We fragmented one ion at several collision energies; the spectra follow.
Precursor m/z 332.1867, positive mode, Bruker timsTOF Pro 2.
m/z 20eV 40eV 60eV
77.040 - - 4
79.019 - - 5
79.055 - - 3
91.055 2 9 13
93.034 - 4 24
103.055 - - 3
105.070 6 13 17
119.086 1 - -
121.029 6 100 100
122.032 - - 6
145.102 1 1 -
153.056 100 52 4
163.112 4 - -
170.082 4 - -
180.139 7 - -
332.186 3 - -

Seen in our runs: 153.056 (C8H9O3+) tops the low-energy scan, 121.029 (C7H5O2+) tops the high-energy scan.
- Name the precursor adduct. [M+H]+
- MS2 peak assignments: 153.056 C8H9O3+, 121.029 C7H5O2+, 105.070 C8H9+, 93.034 C6H5O+, 91.055 C7H7+
- MolecularFormula: C19H25NO4
- In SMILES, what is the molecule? COC(=O)c1cc(CNC(c2ccccc2)C(C)(C)CO)oc1C
